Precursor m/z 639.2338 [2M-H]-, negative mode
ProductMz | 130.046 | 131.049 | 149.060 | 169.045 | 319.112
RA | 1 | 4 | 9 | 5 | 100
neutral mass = 320.1195
formula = C16H20N2O3S
fragments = 319.112 C16H19N2O3S-, 169.045 C7H9N2OS-, 149.060 C9H9O2-
smiles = CC(C)c1nc(C(=O)NC(CO)Cc2ccc(O)cc2)cs1
instrument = Bruker timsTOF Pro 2
collision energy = 20/40/60 eV combined
ccs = 252.0
